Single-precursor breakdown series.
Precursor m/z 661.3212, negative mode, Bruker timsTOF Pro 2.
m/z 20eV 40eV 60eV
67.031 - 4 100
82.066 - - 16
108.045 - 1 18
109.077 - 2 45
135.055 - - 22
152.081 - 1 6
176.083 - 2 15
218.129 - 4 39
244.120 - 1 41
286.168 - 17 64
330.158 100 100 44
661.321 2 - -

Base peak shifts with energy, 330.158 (C16H20N5O3-) first, then 67.031 (C3H3N2-) at the top of the ramp.
Q: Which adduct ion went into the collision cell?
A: [2M-H]-
Q: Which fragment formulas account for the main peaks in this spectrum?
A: 330.158 C16H20N5O3-; 286.168 C15H20N5O-; 244.120 C12H14N5O-; 218.129 C12H16N3O-; 176.083 C9H10N3O-; 135.055 C7H7N2O-; 109.077 C6H9N2-; 108.045 C6H6NO-
Q: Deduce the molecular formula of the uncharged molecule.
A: C16H21N5O3
Q: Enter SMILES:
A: CCCn1nccc1C(=O)N1CCC(n2cc(C(=O)O)cn2)CC1
